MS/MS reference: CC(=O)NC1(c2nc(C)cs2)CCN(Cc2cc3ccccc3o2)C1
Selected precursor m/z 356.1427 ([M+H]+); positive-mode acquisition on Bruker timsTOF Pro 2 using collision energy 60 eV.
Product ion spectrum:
mz: 77.039 103.055 105.034 131.050
I(rel): 133 125 27 999
CCS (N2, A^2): 186.6
